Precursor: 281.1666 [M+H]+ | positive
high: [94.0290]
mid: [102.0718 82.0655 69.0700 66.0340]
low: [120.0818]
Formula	C15H21FN2O2
Groups	amide; alcohol; pyrrolidine
Smiles	O=C(c1cccn1C1CCCC1)N1CC(F)CC1CO
Instrument	Bruker timsTOF Pro 2
Collision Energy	60 eV
Ccs	163.8
